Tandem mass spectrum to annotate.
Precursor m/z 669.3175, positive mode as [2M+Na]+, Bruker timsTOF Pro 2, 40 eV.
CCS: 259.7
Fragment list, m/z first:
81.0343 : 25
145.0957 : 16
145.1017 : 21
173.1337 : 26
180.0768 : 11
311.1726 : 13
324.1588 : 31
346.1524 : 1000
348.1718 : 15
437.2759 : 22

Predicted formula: C19H21N3O2. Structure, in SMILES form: Cc1ccccc1C1CC(N(C(=O)c2ccc(=O)[nH]n2)C2CC2)C1. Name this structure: N-cyclopropyl-N-[3-(2-methylphenyl)cyclobutyl]-6-oxo-1,6-dihydropyridazine-3-carboxamide.
